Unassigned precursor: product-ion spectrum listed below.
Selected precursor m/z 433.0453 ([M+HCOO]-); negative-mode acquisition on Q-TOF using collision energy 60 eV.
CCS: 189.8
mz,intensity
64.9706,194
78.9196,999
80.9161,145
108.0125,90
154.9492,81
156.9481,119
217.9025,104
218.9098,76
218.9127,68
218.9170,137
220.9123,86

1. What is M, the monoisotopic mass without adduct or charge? 388.0456
2. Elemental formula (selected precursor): C16H22BrN2O5S-
3. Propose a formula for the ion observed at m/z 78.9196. Br-
4. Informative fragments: 78.9196 = bromide
5. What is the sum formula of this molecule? C15H21BrN2O3S
6. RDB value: 6
7. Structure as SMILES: CN(C)S(=O)(=O)c1cc(C(=O)NC2CCCCC2)ccc1Br
8. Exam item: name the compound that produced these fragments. 4-bromo-N-cyclohexyl-3-(dimethylsulfamoyl)benzamide
